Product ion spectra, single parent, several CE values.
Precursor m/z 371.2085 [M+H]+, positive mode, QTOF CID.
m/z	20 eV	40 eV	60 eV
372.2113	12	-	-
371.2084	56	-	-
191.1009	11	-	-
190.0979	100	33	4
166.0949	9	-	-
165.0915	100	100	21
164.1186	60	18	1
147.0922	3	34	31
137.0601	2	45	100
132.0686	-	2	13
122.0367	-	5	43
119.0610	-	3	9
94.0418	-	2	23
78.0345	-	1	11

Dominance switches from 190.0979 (C10H12N3O+) to 137.0601 (C8H9O2+) across the collision energy range.
Q: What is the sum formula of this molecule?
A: C20H26N4O3
Q: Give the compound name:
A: 1-[(3-ethoxy-4-methoxyphenyl)methyl]-3-[1-(pyridin-2-yl)pyrrolidin-3-yl]urea
Q: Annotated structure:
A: C(NC(=O)NC1CCN(c2ccccn2)C1)c1ccc(OC)c(OCC)c1
